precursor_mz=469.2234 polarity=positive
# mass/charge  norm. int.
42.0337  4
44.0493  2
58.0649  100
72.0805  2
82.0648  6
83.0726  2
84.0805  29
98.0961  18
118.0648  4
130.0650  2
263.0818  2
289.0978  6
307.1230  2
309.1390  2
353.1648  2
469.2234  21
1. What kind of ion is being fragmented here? [M+H]+
2. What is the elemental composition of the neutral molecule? C28H28N4O3
3. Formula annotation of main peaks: 58.0649 C3H8N+; 42.0337 C2H4N+
4. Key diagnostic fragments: 58.0649 = dimethyliminium
5. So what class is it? Phenylpropanoids and polyketides > Macrolactams
6. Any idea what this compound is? Ruboxistaurin
7. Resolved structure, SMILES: CN(C)CC1CCn2cc(c3ccccc32)C2=C(C(=O)NC2=O)c2cn(c3ccccc23)CCO1
8. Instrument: Orbitrap ID-X
9. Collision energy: merged NCE 20/45/60
